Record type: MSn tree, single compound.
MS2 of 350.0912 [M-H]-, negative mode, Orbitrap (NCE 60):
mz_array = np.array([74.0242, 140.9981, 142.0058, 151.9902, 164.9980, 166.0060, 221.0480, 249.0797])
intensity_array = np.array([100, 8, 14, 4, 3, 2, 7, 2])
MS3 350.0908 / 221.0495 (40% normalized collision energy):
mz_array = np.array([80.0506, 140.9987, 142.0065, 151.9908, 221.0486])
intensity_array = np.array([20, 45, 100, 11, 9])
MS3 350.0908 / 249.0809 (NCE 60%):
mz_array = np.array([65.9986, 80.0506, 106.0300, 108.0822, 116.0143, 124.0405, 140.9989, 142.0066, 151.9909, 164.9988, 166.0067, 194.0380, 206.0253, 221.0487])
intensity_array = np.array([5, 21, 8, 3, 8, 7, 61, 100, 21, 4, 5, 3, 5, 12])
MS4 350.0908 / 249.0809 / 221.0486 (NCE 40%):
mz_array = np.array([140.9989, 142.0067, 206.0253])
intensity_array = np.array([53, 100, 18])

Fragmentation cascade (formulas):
C16H17ClN3O4-, minus C5H7NO3 gives C11H10ClN2O-
C16H17ClN3O4-, minus C3H3NO3 gives C13H14ClN2O-, minus C2H4 gives C11H10ClN2O-
Anyone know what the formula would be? C16H18ClN3O4. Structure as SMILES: O=C(O)CNC(=O)CN1CCC(c2nc3cc(Cl)ccc3o2)CC1.
